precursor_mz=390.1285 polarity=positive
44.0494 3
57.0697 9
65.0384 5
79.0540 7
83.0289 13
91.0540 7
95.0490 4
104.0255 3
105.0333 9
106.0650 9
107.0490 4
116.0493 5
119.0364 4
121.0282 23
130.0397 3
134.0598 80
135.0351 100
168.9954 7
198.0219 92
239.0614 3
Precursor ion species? [M+H]+
Molecular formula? C19H20FN3O3S
Exercise: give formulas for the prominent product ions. 135.0351 C7H4FN2+, 79.0540 C6H7+, 57.0697 C4H9+
Diagnostic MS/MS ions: 57.0697 = butyl cation
Annotated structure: CCCCN(C)S(=O)(=O)c1ccccc1-c1nc(-c2ccc(F)cc2)no1
Best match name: N-BUTYL-2-[3-(4-FLUOROPHENYL)-1,2,4-OXADIAZOL-5-YL]-N-METHYLBENZENE-1-SULFONAMIDE
MS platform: Orbitrap ID-X
CE: NCE 60
